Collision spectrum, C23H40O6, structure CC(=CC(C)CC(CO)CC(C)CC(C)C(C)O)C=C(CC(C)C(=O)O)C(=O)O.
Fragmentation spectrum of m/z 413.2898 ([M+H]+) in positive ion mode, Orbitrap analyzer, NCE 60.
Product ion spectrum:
major (30-100%): 55.054 [C4H7+] 67.054 [C5H7+] 69.070 [C5H9+] 81.069 [C6H9+] 93.069 [C7H9+] 95.085 [C7H11+] 105.069 [C8H9+] 107.085 [C8H11+] 109.101 [C8H13+] 121.101 [C9H13+] 133.101 [C10H13+] 161.096 [C11H13O+].
